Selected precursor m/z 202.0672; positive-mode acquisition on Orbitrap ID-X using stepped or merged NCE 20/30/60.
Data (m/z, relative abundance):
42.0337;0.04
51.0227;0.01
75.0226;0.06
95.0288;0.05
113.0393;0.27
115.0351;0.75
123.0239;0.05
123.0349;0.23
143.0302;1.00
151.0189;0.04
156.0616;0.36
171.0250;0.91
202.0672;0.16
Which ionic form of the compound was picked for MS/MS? [M+H]+. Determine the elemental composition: C9H9F2NO2. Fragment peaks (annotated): 171.0250 C8H5F2O2+; 143.0302 C7H5F2O+; 115.0351 C6H5F2+. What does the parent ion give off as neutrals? CH5N (methylamine) to 171.0250. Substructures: carboxylic acid, secondary amine, benzene ring, aryl fluoride. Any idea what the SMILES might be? CNC(C(=O)O)c1ccc(F)cc1F.
